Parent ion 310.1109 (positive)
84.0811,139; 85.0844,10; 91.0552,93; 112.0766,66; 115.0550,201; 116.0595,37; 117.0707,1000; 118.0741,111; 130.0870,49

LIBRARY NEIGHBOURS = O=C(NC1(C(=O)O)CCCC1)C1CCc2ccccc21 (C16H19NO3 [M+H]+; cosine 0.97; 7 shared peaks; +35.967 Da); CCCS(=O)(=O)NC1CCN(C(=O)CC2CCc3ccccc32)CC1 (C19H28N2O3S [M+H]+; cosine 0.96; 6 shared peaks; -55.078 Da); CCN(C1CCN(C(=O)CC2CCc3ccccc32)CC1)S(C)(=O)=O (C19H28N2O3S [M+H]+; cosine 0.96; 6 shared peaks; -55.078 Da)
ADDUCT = [M+H]+
NEUTRAL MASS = 309.1035
FORMULA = C15H19NO4S
FRAGMENTS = 117.0707 C9H9+; 115.0550 C9H7+; 84.0811 C5H10N+
NAME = (3R)-1-(2,3-dihydro-1H-indene-2-sulfonyl)piperidine-3-carboxylic acid
SMILES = O=C(O)C1CCCN(S(=O)(=O)C2Cc3ccccc3C2)C1
INSTRUMENT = Bruker timsTOF Pro 2
COLLISION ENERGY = 40 eV
CCS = 161.2
